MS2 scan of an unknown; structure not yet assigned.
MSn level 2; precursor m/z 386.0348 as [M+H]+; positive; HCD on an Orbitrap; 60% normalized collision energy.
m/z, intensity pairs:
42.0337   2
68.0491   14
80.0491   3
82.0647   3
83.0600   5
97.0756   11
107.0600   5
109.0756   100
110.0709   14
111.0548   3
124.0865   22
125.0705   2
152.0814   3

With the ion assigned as [M+H]+, the free molecule has mass 386.0348 - 1.0073 = 385.0275.
Elemental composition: C14H16IN3O2, -3.1 ppm, RDBE 8.
Key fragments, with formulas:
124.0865 C6H10N3+, loss of C8H7IO2
110.0709 C5H8N3+, loss of C9H9IO2
109.0756 C6H9N2+, loss of C8H8INO2
107.0600 C6H7N2+, loss of C8H10INO2
97.0756 C5H9N2+, loss of C9H8INO2
83.0600 C4H7N2+, loss of C10H10INO2
Give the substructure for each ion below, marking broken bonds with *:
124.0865 *NCc1cn(C)nc1C
109.0756 *Cc1cn(C)nc1C
107.0600 *Cc1cn(C)nc1C
97.0756 *c1cn(C)nc1C
On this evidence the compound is N-[(1,3-dimethyl-1H-pyrazol-4-yl)methyl]-2-(4-iodophenoxy)acetamide (C14H16IN3O2), SMILES Cc1nn(C)cc1CNC(=O)COc1ccc(I)cc1.
